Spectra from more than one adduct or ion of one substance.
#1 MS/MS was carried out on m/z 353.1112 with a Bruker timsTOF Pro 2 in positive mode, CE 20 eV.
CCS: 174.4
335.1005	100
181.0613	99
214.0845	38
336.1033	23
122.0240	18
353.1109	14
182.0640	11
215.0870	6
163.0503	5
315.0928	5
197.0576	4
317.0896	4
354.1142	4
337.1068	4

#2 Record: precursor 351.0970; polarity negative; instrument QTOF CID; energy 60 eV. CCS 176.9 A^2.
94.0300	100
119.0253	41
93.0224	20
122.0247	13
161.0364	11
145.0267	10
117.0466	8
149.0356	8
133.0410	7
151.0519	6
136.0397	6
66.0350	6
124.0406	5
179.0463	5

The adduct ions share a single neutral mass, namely 352.1039 from 353.1112 as [M+H]+, 352.1043 from 351.0970 as [M-H]-.
Q: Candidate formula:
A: C17H15F3N2O3
Q: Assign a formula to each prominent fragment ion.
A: from the [M+H]+ precursor, 335.1005 C17H14F3N2O2+; 214.0845 C11H11F3N+; 181.0613 C8H9N2O3+; 163.0503 C8H7N2O2+; 122.0240 C6H4NO2+
Q: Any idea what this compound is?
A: 2-{4-hydroxy-2-[4-(trifluoromethyl)phenyl]pyrrolidine-1-carbonyl}pyridin-3-ol
Q: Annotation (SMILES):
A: O=C(c1ncccc1O)N1CC(O)CC1c1ccc(C(F)(F)F)cc1
